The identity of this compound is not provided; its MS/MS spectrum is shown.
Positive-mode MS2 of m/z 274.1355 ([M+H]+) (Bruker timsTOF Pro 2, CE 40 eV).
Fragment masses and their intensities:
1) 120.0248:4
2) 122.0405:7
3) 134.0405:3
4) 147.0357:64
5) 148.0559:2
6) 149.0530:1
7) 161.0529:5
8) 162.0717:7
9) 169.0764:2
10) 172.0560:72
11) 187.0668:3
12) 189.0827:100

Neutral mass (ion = [M+H]+): 274.1355 - 1.0073 = 273.1282 Da.
Neutral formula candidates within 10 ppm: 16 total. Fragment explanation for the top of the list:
C15H16FN3O +1.8 ppm, 98%
C12H17F2N3O2 -2.4 ppm, 5%
C7H20FN5O3S +4.2 ppm, 93%
C8H13F2N9 +7.4 ppm, 74%
C10H19N5O2S +8.3 ppm, 95%
Note: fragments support C15H16FN3O best. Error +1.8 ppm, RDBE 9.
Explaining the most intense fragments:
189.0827 C11H10FN2+, loss of C4H7NO
172.0560 C11H7FN+, loss of C4H10N2O
162.0717 C10H9FN+, loss of C5H8N2O
161.0529 C9H6FN2+, loss of C6H11NO
147.0357 C8H4FN2+, loss of C7H13NO
122.0405 C7H5FN+, loss of C8H12N2O
120.0248 C7H3FN+, loss of C8H14N2O
The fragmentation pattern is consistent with C1(NC(=O)C2CCCN2c2ccc(F)cc2C#N)CC1, formula C15H16FN3O.
